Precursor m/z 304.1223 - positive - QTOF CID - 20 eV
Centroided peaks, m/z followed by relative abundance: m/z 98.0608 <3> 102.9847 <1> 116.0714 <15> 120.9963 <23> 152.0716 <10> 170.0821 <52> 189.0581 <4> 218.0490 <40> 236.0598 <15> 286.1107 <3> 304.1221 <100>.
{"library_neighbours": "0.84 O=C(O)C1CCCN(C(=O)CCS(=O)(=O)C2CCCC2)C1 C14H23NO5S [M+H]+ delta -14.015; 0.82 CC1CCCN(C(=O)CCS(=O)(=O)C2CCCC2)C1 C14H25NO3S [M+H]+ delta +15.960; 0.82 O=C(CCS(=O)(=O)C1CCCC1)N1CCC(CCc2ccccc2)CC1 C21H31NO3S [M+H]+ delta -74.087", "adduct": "[M+H]+", "formula": "C13H21NO5S", "fragments": "236.0598 C8H14NO5S+; 218.0490 C8H12NO4S+; 170.0821 C8H12NO3+; 120.9963 C3H5O3S+; 116.0714 C5H10NO2+", "rdbe": "4", "smiles": "O=C(O)C1CCN(C(=O)CCS(=O)(=O)C2CCCC2)C1"}
